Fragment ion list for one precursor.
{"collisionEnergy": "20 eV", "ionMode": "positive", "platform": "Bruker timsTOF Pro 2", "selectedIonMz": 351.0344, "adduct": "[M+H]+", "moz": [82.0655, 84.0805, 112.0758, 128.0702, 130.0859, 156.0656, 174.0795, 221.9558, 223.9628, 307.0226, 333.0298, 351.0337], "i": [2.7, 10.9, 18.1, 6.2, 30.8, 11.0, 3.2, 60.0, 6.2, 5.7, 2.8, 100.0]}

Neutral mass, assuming [M+H]+: 351.0344 - 1.0073 = 350.0271 Da.
Elemental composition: C15H15BrN2O3, +1.5 ppm, RDBE 9.
Product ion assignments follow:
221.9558 C9H5BrNO+, loss of C6H11NO2
156.0656 C7H10NO3+, loss of C8H6BrN
130.0859 C6H12NO2+, loss of C9H4BrNO
112.0758 C6H10NO+, loss of C9H6BrNO2
84.0805 C5H10N+, loss of C10H6BrNO3
Substructure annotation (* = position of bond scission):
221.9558 *C(=O)c1cc2ccc(Br)cc2[nH]1
156.0656 *C(=O)N1CCC(C)(C(=O)O)C1
130.0859 *N1CCC(C)(C(=O)O)C1
84.0805 *N1CCC(*)(C)C1
The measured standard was 1-(6-bromo-1H-indole-2-carbonyl)-3-methylpyrrolidine-3-carboxylic acid (C15H15BrN2O3), SMILES CC1(C(=O)O)CCN(C(=O)c2cc3ccc(Br)cc3[nH]2)C1.
